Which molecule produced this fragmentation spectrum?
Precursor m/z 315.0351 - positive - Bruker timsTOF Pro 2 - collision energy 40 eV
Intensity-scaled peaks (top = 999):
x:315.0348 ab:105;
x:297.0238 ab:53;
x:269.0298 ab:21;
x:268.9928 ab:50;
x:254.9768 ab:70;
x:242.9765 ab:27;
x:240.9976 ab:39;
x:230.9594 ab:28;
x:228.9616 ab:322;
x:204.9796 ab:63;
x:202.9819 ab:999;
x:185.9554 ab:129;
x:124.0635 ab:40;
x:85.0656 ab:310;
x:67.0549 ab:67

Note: [M+H]+ assumed; M = 315.0351 - 1.0073 = 314.0278 Da.
The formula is C12H15BrN2O3 (+3.9 ppm, RDBE 6).
So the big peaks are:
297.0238 C12H14BrN2O2+, loss of water (H2O)
268.9928 C10H10BrN2O2+, loss of C2H6O
254.9768 C9H8BrN2O2+, loss of C3H8O
228.9616 C7H6BrN2O2+, loss of C5H10O
202.9819 C6H8BrN2O+, loss of C6H8O2
185.9554 C6H5BrNO+, loss of C6H11NO2
124.0635 C6H8N2O+, loss of C6H8BrO2
85.0656 C5H9O+, loss of C7H7BrN2O2
67.0549 C5H7+, loss of C7H9BrN2O3
Interpreted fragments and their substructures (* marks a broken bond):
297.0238 *CCCCC(*)C(=O)Nc1cc(OC)c(Br)cn1
268.9928 *CCC(*)C(=O)Nc1cc(OC)c(Br)cn1
254.9768 *CC(*)C(=O)Nc1cc(OC)c(Br)cn1
228.9616 *C(=O)Nc1cc(OC)c(Br)cn1
Taken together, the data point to COc1cc(NC(=O)C2CCCCO2)ncc1Br (C12H15BrN2O3).
